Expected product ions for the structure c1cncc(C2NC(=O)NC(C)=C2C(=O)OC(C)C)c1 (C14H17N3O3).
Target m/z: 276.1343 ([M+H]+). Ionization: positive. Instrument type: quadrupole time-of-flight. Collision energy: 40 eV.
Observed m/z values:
- 78.0346 [2] [C5H4N+]
- 80.0502 [100] [C5H6N+]
- 94.0293 [2] [C5H4NO+]
- 96.0086 [3] [C4H2NO2+]
- 130.0658 [18] [C9H8N+]
- 132.0691 [5]
- 137.0354 [28] [C6H5N2O2+]
- 147.0925 [22] [C9H11N2+]
- 155.0462 [47] [C6H7N2O3+]
- 173.0718 [5] [C10H9N2O+]
- 234.0883 [14] [C11H12N3O3+]
Ion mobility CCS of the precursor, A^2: 168.1
